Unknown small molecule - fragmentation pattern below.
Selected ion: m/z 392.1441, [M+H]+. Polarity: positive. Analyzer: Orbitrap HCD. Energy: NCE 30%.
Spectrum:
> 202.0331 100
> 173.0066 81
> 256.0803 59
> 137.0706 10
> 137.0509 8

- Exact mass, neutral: 391.1366
- PRECURSOR_FORMULA: C19H23FN3O3S+
- Assign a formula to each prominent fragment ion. 256.0803 C12H15FNO2S+; 202.0331 C8H9FNO2S+; 173.0066 C7H6FO2S+; 137.0706 C7H9N2O+
- Label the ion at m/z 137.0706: C7H9N2O+
- m/z 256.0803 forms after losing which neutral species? C7H8N2O
- Predicted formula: C19H22FN3O3S
- Double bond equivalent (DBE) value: 10
- Please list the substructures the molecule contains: sulfonamide, benzene ring, pyrrolidine, aryl fluoride
- What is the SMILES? Cc1cc(F)ccc1S(=O)(=O)N1CCC(COc2ccc(C3CC3)nn2)C1
- What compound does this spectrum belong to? 3-cyclopropyl-6-{[1-(4-fluoro-2-methylbenzenesulfonyl)pyrrolidin-3-yl]methoxy}pyridazine
